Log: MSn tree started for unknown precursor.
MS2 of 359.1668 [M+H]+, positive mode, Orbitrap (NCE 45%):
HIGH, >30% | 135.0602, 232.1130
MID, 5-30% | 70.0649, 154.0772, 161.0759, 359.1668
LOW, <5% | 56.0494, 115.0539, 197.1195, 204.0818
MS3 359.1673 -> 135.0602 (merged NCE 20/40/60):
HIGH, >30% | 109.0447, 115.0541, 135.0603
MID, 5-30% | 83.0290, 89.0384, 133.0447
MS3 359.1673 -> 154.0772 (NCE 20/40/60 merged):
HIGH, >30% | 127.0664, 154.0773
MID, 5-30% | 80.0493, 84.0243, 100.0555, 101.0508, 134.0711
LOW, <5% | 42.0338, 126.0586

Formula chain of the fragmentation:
C19H21F2N4O+ -(C10H13FN4O)-> C9H8F+
C19H21F2N4O+ -(C12H12FNO)-> C7H9FN3+
1. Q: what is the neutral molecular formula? C19H20F2N4O
2. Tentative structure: C1CN(C(=O)C2(c3ccc(F)cc3)CC2)CCN1c1ncnc(C)c1F
